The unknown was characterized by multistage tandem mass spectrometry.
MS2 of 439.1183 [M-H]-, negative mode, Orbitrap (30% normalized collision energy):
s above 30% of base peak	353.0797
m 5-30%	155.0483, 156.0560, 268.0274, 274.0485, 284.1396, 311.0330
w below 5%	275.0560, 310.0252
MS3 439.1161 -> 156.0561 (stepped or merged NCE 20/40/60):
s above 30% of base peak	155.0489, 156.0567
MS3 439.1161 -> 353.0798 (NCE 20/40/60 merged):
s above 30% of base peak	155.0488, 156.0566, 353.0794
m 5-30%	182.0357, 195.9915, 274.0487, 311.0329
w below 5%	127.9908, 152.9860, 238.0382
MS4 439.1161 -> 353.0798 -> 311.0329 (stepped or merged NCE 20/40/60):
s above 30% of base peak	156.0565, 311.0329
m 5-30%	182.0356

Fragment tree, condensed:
C22H20ClN4O4- -(C13H14ClNO4)-> C9H6N3-
C22H20ClN4O4- -(C4H6O2)-> C18H14ClN4O2- -(C3H6)-> C15H8ClN4O2-
What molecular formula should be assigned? C22H21ClN4O4
What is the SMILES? CC(C)Oc1ncc(-c2nc(-c3cccc4c3ccn4CCCC(=O)O)no2)cc1Cl
